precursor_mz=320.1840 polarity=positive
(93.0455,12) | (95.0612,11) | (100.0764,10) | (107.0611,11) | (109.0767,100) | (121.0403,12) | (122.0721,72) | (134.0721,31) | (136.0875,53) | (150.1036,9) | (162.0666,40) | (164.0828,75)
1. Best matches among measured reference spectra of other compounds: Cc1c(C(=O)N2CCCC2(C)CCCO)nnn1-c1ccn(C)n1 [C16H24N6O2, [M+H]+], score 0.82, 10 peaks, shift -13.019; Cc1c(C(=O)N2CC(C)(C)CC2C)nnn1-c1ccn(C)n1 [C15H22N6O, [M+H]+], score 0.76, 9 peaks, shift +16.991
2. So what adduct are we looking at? [M+H]+
3. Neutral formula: C14H21N7O2
4. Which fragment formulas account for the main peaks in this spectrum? 121.0403 C6H5N2O+; 109.0767 C6H9N2+; 107.0611 C6H7N2+; 95.0612 C5H7N2+; 93.0455 C5H5N2+
5. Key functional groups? amide; alcohol; tertiary amine; pyrrolidine; pyrazole
6. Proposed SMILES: n1c(-n2nnc(C(=O)N3CC(O)C(N(C)C)C3)c2C)ccn1C
7. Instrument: Bruker timsTOF Pro 2
8. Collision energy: 40 eV
